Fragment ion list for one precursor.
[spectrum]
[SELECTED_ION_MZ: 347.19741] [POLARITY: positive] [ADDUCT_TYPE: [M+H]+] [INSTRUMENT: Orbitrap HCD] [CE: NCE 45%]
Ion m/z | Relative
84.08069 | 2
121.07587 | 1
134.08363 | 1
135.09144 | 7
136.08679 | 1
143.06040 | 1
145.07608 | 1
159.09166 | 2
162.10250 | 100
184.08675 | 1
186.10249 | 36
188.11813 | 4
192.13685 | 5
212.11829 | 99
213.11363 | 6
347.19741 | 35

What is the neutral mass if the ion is [M+H]+? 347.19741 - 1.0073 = 346.1901 Da.
Neutral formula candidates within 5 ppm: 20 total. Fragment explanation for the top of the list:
C12H26N8O2S +0.6 ppm, 44%
C16H27FN2O5 -0.8 ppm, 6%
C12H23F5N6 -0.9 ppm, 38%
C20H22N6 -1.3 ppm, 100%
C17H23FN6O -4.6 ppm, 100%
Equal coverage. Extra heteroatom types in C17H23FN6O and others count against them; C20H22N6 stands (-1.3 ppm, RDBE 13).
Observed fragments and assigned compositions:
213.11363 C12H13N4+, loss of C8H10N2
212.11829 C13H14N3+, loss of C7H9N3
192.13685 C10H16N4+, loss of C10H7N2
188.11813 C11H14N3+, loss of C9H9N3
186.10249 C11H12N3+, loss of C9H11N3
162.10250 C9H12N3+, loss of C11H11N3
Rough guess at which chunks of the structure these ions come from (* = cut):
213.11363 *c1nc2ccccc2nc1N1CCN(*)CC1
212.11829 *CCN(CC*)c1nc2ccccc2nc1C
188.11813 *CCN(CC*)c1ncnc2c1CCC2
Correct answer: Cc1nc2ccccc2nc1N1CCN(c2ncnc3c2CCC3)CC1 with formula C20H22N6
